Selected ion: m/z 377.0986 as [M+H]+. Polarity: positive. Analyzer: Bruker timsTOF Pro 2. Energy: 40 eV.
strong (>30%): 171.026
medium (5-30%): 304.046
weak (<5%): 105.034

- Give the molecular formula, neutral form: C15H18F2N2O5S
- Write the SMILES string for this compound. CNC(=O)CC1CS(=O)(=O)CCN1Cc1cccc2c1OC(F)(F)O2
